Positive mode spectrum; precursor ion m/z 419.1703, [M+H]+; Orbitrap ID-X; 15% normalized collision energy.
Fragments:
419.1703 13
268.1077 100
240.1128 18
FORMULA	C23H22N4O4
FRAGMENTS	268.1077 C15H14N3O2+, 240.1128 C14H14N3O+
GROUPS	amide, benzene ring, indole
SMILES	C(C)Cc1nnc(-c2cc3ccccc3n2CC(=O)Nc2ccc3c(c2)OCCO3)o1
